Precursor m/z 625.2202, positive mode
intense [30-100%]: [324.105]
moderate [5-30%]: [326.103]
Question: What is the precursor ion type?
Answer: [2M+Na]+
Question: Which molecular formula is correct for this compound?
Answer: C14H20FNO3S
Question: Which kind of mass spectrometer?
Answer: Bruker timsTOF Pro 2
Question: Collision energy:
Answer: 20 eV
Question: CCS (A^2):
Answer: 241.2
